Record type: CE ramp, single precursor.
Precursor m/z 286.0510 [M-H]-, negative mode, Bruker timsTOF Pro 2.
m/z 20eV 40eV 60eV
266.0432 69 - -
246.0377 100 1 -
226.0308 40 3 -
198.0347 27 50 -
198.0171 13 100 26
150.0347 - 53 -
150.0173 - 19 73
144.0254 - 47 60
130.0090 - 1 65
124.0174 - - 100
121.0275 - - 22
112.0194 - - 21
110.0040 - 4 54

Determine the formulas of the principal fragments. 266.0432 C13H7F3NO2-, 246.0377 C13H6F2NO2-, 226.0308 C13H5FNO2-, 198.0347 C12H5FNO-, 198.0171 C9H3F3NO-, 150.0347 C11H4N-, 130.0090 C8HFN-. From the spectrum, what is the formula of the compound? C13H9F4NO2. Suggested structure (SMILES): c1ccoc1C(=O)NC(c1ccc(F)cc1)C(F)(F)F. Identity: N-[2,2,2-trifluoro-1-(4-fluorophenyl)ethyl]furan-2-carboxamide.
